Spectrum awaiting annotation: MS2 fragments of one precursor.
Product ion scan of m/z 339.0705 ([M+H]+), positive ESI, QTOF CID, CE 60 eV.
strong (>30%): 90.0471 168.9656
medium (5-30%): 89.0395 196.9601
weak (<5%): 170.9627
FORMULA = C15H19BrN2O2
GROUPS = amide, benzene ring, piperazine, aryl bromide
SMILES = CCC(=O)N1CCN(C(=O)c2cc(C)cc(Br)c2)CC1
